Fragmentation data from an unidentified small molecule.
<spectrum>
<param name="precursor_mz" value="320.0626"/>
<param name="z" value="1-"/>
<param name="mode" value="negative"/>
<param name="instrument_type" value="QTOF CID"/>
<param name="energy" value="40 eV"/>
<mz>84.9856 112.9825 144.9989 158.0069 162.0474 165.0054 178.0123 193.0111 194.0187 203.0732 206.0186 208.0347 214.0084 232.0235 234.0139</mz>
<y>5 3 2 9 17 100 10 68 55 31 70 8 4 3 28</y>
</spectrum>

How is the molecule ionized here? [M-H]-. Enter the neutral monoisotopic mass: 321.0696. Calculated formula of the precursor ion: C13H11FN5O2S-. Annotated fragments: 234.0139 C10H5FN3OS-, 214.0084 C10H4N3OS-, 208.0347 C9H7FN3S-, 206.0186 C9H5FN3S-, 194.0187 C8H5FN3S-, 162.0474 C8H5FN3-, 84.9856 C2HN2S-. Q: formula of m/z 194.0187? C8H5FN3S-. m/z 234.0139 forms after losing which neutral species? C3H6N2O. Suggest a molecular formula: C13H12FN5O2S. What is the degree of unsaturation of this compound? 10. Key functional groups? amide; imide; urea; thioether; benzene ring; aryl fluoride. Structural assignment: O=C(CSc1nnc(-c2ccccc2F)[nH]1)N1CCNC1=O. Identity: 1-(2-{[5-(2-fluorophenyl)-4H-1,2,4-triazol-3-yl]sulfanyl}acetyl)imidazolidin-2-one.
